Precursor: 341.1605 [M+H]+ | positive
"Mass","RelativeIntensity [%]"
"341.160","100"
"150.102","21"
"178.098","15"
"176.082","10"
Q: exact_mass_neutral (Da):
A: 340.1535
Q: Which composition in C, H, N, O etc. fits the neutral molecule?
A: C18H20N4O3
Q: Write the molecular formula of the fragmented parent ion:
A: C18H21N4O3+
Q: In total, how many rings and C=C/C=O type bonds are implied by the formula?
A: 11
Q: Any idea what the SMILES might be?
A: O(CC)c1ccc(NC(=O)N2CCN(c3cccnc3)C(=O)C2)cc1
Q: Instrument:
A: Orbitrap ID-X
Q: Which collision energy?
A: 20% (normalized)
